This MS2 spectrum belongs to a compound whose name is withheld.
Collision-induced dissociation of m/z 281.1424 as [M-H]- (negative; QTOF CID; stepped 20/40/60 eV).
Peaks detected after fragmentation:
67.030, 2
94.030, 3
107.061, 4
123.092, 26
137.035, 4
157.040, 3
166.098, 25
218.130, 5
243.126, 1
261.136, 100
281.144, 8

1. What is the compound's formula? C13H19FN4O2
2. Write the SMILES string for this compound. CC(C)(C)n1cc(C(=O)N2CC(F)CC2C(N)=O)cn1
